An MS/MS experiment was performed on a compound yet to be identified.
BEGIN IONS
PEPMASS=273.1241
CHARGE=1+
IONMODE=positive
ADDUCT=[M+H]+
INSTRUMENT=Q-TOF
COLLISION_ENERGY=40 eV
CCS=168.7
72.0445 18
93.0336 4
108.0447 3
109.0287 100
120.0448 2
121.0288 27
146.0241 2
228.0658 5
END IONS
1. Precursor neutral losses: C2H7N (dimethylamine or ethylamine) to 228.0658
2. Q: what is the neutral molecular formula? C15H16N2O3
3. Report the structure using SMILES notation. Cc1ccc(C(=O)Nc2ccc(C(=O)N(C)C)cc2)o1
